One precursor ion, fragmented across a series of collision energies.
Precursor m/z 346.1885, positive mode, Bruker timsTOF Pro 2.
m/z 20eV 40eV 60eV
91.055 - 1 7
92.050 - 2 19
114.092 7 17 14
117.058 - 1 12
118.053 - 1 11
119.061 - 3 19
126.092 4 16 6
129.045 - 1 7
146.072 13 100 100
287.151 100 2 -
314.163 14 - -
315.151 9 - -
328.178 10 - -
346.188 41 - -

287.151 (C15H19N4O2+) rules the low-energy spectrum, and 146.072 (C8H8N3+) rules the high-energy one.
Q: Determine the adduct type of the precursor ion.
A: [M+H]+
Q: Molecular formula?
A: C17H23N5O3
Q: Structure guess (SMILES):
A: CNC(=O)C1(COC)CCCN1C(=O)Cn1nc(C)c2cccnc21
